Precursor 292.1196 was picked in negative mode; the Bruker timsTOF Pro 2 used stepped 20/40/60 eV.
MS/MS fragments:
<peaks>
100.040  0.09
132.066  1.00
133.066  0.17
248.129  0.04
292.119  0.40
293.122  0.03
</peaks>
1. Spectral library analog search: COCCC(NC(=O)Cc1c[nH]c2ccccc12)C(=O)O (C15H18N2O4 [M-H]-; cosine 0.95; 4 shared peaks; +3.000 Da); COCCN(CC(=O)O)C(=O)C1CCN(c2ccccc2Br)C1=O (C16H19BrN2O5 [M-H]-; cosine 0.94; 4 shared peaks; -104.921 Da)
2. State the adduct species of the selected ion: [M-H]-
3. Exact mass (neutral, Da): 293.1263
4. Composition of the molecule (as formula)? C15H19NO5
5. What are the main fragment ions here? 248.129 C14H18NO3-; 132.066 C5H10NO3-; 100.040 C4H6NO2-
6. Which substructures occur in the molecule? carboxylic acid, amide, methoxy, benzene ring
7. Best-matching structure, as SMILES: C(COC)C(NC(=O)C1CCOc2ccccc21)C(=O)O
8. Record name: 2-[(3,4-dihydro-2H-1-benzopyran-4-yl)formamido]-4-methoxybutanoic acid
